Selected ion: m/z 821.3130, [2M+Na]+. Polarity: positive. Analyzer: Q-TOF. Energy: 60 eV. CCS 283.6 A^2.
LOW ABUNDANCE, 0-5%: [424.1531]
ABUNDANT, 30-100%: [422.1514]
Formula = C21H25N3O3S
